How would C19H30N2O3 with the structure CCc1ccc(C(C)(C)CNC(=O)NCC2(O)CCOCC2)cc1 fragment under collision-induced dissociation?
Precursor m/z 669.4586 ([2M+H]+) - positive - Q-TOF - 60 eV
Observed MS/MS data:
mass         Rel. Int.
77.038       2
79.055       3
84.079       2
96.081       8
97.066       40
114.091      100
119.082      6
157.096      4
161.130      3
161.134      6
221.164      4
287.213      13
317.221      33
